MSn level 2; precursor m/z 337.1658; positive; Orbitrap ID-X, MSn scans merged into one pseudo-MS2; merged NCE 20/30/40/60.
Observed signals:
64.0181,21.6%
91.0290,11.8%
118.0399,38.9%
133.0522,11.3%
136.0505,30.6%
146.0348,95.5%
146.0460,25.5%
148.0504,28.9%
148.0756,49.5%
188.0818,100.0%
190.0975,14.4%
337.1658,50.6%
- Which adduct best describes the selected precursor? [M+H]+
- Formula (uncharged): C19H20N4O2
- Which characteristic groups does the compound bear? amide, phenol, benzene ring, pyridine, pyrazole
- Assigned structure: CC(C)n1ncc2cc(C(=O)N3CCc4ccc(O)cc4C3)cnc21
